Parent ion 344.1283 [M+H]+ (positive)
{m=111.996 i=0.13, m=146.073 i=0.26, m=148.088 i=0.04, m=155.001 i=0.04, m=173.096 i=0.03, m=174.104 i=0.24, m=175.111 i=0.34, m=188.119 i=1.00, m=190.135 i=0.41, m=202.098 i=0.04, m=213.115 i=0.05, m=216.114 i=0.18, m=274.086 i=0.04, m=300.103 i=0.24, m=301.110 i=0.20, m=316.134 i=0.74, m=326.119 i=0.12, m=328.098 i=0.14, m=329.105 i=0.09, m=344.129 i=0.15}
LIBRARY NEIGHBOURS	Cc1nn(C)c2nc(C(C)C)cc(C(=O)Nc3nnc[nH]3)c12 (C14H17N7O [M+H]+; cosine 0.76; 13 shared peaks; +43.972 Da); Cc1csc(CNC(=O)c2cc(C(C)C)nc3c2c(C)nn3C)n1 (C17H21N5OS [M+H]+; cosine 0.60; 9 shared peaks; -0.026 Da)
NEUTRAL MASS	343.1200
CANDIDATE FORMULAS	C13H27FNO2PS2 (+1.6 ppm), C17H18ClN5O (+3.0 ppm), C17H26ClNS2 (+4.4 ppm); 68 CHNOPSFCl formulas within 10 ppm
FORMULA	C17H18ClN5O
NAME	N-(5-chloropyridin-2-yl)-1,3-dimethyl-6-(propan-2-yl)-1H-pyrazolo[3,4-b]pyridine-4-carboxamide
SMILES	Cc1nn(C)c2nc(C(C)C)cc(C(=O)Nc3ccc(Cl)cn3)c12
INSTRUMENT	Bruker timsTOF Pro 2
COLLISION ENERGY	40 eV
CCS	187.7
